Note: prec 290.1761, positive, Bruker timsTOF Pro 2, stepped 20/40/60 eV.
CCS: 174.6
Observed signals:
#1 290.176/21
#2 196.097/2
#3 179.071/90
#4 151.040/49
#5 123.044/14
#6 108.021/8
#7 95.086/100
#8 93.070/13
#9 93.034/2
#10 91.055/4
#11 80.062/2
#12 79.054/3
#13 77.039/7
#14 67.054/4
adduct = [M+H]+
formula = C17H23NO3
name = N-(dicyclopropylmethyl)-4-ethoxy-3-methoxybenzamide
smiles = CCOc1ccc(C(=O)NC(C2CC2)C2CC2)cc1OC
